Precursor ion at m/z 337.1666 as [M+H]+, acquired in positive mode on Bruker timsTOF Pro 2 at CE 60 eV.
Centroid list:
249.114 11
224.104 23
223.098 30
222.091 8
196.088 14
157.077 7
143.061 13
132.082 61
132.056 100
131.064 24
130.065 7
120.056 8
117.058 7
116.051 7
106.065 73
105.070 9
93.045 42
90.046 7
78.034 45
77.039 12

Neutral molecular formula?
C19H20N4O2
In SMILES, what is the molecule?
C=CCOC(C)C(=O)Nc1ccc(Cc2nnc3ccccn23)cc1
